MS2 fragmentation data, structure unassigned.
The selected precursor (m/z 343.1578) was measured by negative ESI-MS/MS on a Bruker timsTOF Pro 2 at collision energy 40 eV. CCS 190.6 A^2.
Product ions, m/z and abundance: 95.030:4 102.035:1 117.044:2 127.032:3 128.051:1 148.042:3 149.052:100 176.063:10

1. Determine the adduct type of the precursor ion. [M-H]-
2. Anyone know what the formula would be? C18H21FN4O2
3. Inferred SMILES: O=C(Nc1cnn(-c2ccccc2F)c1)NC1CCCC2OCCC12
